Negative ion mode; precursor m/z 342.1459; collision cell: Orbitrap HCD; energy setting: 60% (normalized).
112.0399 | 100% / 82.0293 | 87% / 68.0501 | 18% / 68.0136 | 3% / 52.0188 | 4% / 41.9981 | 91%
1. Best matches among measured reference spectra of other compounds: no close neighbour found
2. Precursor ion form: [M-H]-
3. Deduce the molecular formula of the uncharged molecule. C18H21N3O4
4. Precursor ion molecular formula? C18H20N3O4-
5. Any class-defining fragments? 41.9981 = cyanate
6. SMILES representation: O=C(NCc1cn(CCO)c(=O)[nH]c1=O)c1ccc2c(c1)CCCC2
